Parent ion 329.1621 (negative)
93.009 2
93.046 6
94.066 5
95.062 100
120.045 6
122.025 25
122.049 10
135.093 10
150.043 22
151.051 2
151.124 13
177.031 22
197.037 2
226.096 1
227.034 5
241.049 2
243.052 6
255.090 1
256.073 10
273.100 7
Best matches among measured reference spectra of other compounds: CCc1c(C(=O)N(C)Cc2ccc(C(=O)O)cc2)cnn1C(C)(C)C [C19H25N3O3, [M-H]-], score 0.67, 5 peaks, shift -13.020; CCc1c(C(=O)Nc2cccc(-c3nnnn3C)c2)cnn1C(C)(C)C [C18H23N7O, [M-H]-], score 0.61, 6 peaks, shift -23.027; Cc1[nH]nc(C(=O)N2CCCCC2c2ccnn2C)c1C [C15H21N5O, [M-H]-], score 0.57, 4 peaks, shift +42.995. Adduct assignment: [M-H]-. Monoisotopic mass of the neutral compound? 330.1692. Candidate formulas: C17H22N4O3 (+0.6 ppm), C10H27N4O6P (+7.7 ppm), C13H18N10O (+8.7 ppm); 40 CHNOPSFCl formulas within 10 ppm. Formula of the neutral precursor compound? C17H22N4O3. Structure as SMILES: CCc1c(C(=O)NCc2ccc([N+](=O)[O-])cc2)cnn1C(C)(C)C. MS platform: Bruker timsTOF Pro 2. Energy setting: 40 eV. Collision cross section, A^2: 186.8.
